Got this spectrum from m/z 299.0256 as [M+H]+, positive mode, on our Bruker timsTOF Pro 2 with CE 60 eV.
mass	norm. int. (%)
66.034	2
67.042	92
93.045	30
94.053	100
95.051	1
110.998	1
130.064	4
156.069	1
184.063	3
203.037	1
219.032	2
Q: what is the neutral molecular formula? C12H11ClN2O3S
Structure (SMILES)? COc1ccc(Cl)cc1S(=O)(=O)Nc1cccnc1
